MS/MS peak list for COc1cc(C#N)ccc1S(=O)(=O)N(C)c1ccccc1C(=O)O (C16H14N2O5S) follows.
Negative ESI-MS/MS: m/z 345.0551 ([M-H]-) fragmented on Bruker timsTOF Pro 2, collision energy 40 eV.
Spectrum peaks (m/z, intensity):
strong (>30%): 106.0665 190.0540 203.0619 221.0726
medium (5-30%): 133.0169 178.0661 205.0770
Collision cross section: 169.8
